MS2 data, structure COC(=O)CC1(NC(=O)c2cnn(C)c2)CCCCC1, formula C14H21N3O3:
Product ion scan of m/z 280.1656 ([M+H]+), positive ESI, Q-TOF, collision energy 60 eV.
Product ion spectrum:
109.0404   999
81.0701   123
95.0863   104
79.0544   74
83.0609   72
67.0543   57
82.0292   56
77.0387   36
CCS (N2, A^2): 162.8
